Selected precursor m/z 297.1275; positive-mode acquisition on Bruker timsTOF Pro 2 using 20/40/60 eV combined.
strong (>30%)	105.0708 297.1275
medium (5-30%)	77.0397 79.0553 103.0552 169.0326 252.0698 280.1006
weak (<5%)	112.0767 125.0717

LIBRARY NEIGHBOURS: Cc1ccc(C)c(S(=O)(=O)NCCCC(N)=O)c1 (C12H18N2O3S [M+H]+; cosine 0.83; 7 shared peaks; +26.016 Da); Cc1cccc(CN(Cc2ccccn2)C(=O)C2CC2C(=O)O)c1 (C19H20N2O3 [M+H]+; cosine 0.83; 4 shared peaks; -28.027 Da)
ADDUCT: [M+H]+
NEUTRAL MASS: 296.1195
FORMULA: C14H20N2O3S
FRAGMENTS: 169.0326 C8H9O2S+, 105.0708 C8H9+, 103.0552 C8H7+, 79.0553 C6H7+, 77.0397 C6H5+
GROUPS: lactam, sulfonamide, benzene ring
SMILES: CCc1ccccc1S(=O)(=O)NC1CCNC(=O)CC1
